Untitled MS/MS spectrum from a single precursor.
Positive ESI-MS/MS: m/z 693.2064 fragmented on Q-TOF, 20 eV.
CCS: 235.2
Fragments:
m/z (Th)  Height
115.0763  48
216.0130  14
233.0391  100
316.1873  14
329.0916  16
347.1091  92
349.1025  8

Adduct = [2M+H]+
Formula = C14H19FN2O5S
Smiles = c1cc(S(=O)(=O)NC(C)(C)CCC(=O)O)cc(NC(C)=O)c1F
Name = 4-(3-acetamido-4-fluorobenzenesulfonamido)-4-methylpentanoic acid
